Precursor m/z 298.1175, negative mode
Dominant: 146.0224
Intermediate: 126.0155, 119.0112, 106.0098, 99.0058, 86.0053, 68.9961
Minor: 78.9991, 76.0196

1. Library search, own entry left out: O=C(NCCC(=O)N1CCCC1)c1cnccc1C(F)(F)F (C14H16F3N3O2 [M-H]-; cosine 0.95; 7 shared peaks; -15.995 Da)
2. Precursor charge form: [M-H]-
3. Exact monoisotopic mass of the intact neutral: 299.1245
4. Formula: C14H16F3N3O
5. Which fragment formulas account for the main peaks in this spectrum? 146.0224 C6H3F3N-, 126.0155 C6H2F2N-, 106.0098 C6HFN-, 68.9961 CF3-
6. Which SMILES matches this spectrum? O=C(NC1CC12CCNCC2)c1cnccc1C(F)(F)F
7. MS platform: Bruker timsTOF Pro 2
8. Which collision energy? 60 eV
9. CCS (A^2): 163.8
